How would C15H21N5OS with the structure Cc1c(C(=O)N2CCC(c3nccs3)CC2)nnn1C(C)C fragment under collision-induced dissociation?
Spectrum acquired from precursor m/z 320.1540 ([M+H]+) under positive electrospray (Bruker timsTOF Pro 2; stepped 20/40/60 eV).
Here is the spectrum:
strong, over 30%: 126.092 320.155. medium, 5 to 30%: 82.066 84.045 84.082 96.081 108.081 110.036 110.097 124.076 150.038 152.053 152.083 167.064 169.080 195.059 207.150 233.075 292.148.
CCS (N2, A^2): 174.6
